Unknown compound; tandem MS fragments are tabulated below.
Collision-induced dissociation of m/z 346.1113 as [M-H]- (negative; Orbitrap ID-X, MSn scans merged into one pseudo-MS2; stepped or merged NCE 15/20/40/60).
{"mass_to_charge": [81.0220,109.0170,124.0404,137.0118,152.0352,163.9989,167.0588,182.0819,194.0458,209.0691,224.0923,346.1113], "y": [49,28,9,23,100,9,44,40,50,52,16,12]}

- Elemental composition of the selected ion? C18H20NO4S-
- What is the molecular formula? C18H21NO4S
- Functional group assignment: amide; methoxy; thioether; benzene ring
- Structure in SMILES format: COc1cc(NC(=O)CSCc2ccccc2)cc(OC)c1OC
